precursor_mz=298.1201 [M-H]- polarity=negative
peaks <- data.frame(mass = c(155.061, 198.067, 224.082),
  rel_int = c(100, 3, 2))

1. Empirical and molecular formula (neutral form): C16H17N3O3
2. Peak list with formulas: 155.061 C10H7N2-
3. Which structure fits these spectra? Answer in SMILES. CC(NC(=O)c1cnc(-c2ccccc2)nc1)C(C)C(=O)O
4. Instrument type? Bruker timsTOF Pro 2
5. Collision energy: 40 eV
6. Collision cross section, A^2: 245.9
